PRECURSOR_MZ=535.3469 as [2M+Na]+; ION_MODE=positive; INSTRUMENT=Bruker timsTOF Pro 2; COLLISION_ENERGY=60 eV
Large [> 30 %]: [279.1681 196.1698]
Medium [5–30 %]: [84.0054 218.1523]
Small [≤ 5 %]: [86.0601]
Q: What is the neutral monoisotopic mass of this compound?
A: 256.1787
Q: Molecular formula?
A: C13H24N2O3
Q: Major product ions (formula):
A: 279.1681 C13H24N2NaO3+, 218.1523 C12H21NNaO+, 196.1698 C12H22NO+, 84.0054 CH3NNaO2+
Q: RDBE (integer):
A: 3
Q: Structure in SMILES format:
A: CC1(C)CCCCC1CC(=O)NCCOC(N)=O
